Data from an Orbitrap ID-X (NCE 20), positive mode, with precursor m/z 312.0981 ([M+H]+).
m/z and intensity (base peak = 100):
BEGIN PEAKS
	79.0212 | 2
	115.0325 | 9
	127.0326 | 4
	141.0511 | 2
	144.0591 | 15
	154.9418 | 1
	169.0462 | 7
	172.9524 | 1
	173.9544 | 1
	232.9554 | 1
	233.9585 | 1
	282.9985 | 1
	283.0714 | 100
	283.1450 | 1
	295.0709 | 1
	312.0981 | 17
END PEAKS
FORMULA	C14H15F2N3OS
SMILES	NCCc1c[nH]c(=S)n1C1COc2c(F)cc(F)cc2C1
NAME	Etamicastat
